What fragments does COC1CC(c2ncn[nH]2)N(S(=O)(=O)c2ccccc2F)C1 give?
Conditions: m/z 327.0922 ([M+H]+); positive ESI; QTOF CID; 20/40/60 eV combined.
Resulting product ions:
[
327.093  100%
175.023  38%
119.049  37%
142.997  36%
295.067  30%
258.060  30%
120.056  30%
95.030  30%
158.992  26%
136.073  19%
226.035  12%
135.067  11%
151.062  10%
232.045  9%
88.040  8%
115.002  7%
73.053  7%
96.056  5%
108.056  5%
75.024  4%
]
CCS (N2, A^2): 165.1
